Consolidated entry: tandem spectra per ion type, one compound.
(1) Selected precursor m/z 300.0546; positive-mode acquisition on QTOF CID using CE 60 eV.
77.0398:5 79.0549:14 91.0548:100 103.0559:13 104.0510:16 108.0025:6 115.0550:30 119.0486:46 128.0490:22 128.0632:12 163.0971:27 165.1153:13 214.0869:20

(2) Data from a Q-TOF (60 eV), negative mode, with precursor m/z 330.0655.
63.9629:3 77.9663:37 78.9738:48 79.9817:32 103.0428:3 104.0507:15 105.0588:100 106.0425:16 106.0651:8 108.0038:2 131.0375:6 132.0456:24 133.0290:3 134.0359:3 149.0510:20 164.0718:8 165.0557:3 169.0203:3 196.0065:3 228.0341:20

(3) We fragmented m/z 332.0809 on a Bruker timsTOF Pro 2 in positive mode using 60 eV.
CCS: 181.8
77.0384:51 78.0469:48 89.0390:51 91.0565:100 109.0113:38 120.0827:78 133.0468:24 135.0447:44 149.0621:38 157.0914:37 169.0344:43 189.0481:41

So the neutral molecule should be 331.0735 from 300.0546 as [M+H-CH3OH]+; 331.0728 from 330.0655 as [M-H]-; 331.0736 from 332.0809 as [M+H]+.
1. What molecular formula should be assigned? C13H17NO7S
2. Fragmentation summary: from the [M-H]- precursor, 228.0341 C9H10NO4S-, 106.0425 C7H6O-, 79.9817 H2NO2S-, 78.9738 HNO2S-, 77.9663 NO2S-
3. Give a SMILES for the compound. COC(=O)c1cccc(S(=O)(=O)NCC(C)(O)C(=O)O)c1C
